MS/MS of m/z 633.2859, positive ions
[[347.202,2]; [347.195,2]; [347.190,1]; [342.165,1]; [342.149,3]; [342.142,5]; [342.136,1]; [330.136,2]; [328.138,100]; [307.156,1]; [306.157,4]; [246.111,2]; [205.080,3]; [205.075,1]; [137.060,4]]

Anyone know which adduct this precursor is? [2M+Na]+
Theoretical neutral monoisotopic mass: 305.1488
From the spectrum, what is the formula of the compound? C14H19N5O3
Product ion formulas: 328.138 C14H19N5NaO3+, 137.060 C8H9O2+
What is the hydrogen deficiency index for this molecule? 8
Report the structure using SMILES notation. COC1CC(c2nc(C)no2)N(C(=O)C(C)n2cccn2)C1
Chemical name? 1-[4-methoxy-2-(3-methyl-1,2,4-oxadiazol-5-yl)pyrrolidin-1-yl]-2-(1H-pyrazol-1-yl)propan-1-one
Instrument: Bruker timsTOF Pro 2
CE: 20/40/60 eV combined
Collision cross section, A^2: 238.9
